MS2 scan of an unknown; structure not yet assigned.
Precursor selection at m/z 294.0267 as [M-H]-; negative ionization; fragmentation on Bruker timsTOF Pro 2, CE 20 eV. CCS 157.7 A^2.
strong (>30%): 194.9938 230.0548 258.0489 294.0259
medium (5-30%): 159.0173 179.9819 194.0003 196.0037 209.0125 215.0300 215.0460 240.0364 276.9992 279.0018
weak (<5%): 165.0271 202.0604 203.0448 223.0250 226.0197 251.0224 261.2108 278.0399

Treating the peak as [M-H]- leaves a neutral of 294.0267 + 1.0073 = 295.0340 Da.
Formula: C10H9ClF3N3O2, +1.5 ppm, RDBE 6 (one of 51 candidates at 10 ppm).
Fragment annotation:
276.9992 C10H5ClF3N2O2-, loss of ammonia (H3N)
258.0489 C10H7F3N3O2-, loss of hydrogen chloride (ClH)
230.0548 C9H7F3N3O-, loss of CHClO
209.0125 C9H6ClN2O2-, loss of CH2F3N
194.9938 C6H3ClF3N2-, loss of C4H5NO2
194.0003 C9H5ClNO2-, loss of CH3F3N2
159.0173 C6H2F3N2-, loss of C4H6ClNO2
Fragment-to-structure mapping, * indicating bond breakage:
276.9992 *C(=O)C1(O)CN(c2ncc(C(F)(F)F)cc2Cl)C1
258.0489 *c1cc(C(F)(F)F)cnc1N1CC(O)(C(N)=O)C1
209.0125 *C(=O)C1(O)CN(c2ncc(*)cc2Cl)C1
194.9938 *N(*)c1ncc(C(F)(F)F)cc1Cl
Our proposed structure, NC(=O)C1(O)CN(c2ncc(C(F)(F)F)cc2Cl)C1, matches the formula C10H9ClF3N3O2.
